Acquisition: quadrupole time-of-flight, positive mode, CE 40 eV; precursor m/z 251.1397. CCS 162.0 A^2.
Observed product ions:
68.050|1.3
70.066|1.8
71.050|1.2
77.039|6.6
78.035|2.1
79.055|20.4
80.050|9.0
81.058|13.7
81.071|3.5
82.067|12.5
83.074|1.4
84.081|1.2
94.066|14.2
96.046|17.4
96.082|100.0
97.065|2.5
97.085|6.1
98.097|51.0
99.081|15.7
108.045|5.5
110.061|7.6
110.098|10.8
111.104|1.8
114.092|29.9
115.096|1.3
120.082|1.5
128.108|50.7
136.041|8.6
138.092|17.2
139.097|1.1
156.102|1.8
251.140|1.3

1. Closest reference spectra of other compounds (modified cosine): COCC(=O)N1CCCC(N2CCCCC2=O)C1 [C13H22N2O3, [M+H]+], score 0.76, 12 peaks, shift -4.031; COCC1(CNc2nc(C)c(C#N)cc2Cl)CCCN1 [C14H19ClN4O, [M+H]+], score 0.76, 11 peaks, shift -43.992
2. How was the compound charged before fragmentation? [M+H]+
3. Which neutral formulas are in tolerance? C13H18N2O3 (+2.7 ppm), C11H20F2N2S (+3.6 ppm), C12H23ClO3 (-4.6 ppm), C13H18F4 (-8.2 ppm); 10 CHNOPSFCl formulas within 10 ppm
4. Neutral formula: C13H18N2O3
5. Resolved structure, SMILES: CC1C(O)CCCN1C(=O)COc1cccnc1
6. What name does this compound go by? rac-1-[(2R,3R)-3-hydroxy-2-methylpiperidin-1-yl]-2-(pyridin-3-yloxy)ethan-1-one
